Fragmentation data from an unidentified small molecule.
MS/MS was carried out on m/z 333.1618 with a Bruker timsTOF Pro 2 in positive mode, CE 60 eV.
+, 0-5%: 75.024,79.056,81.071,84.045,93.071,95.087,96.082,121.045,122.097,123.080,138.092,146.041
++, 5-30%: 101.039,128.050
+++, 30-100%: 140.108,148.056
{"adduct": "[M+H]+", "neutral_mass": "332.1536", "precursor_ion": "C18H22FN2O3+", "fragments": "148.056 C9H7FN+; 146.041 C9H5FN+; 140.108 C8H14NO+; 95.087 C7H11+", "formula": "C18H21FN2O3", "rdbe": "9", "groups": "carboxylic acid; amide; benzene ring; indole; piperidine; aryl fluoride", "smiles": "c1cc2c(CC(=O)N3CCCCC3CCC(=O)O)c[nH]c2cc1F"}
